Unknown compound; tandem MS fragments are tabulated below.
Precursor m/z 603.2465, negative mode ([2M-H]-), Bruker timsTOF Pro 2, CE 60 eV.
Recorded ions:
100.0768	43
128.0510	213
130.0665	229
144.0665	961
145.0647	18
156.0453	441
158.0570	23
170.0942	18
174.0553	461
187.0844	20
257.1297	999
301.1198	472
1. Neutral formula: C16H18N2O4
2. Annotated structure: O=C(O)CC1CN(C(=O)Cc2c[nH]c3ccccc23)CCO1
